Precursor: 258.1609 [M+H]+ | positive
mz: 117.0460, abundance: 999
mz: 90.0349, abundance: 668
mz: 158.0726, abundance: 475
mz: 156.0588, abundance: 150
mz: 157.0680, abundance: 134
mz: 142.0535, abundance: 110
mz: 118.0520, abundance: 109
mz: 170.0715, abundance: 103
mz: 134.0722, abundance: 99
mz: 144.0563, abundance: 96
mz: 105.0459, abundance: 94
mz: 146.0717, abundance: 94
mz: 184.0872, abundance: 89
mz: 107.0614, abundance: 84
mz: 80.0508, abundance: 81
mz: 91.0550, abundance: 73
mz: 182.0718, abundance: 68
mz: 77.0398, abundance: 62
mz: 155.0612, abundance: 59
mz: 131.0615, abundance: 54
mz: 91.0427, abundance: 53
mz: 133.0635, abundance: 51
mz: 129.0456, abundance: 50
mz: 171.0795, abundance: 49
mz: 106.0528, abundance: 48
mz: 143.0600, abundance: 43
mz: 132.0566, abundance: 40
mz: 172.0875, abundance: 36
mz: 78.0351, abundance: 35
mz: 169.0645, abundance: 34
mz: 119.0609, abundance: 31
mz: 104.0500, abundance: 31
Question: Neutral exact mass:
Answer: 257.1528
Question: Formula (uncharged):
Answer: C15H19N3O
Question: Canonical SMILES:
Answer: Cc1ccc(C#N)nc1N1CC(C)OC(C2CC2)C1
Question: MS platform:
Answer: Bruker timsTOF Pro 2
Question: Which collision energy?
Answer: 60 eV
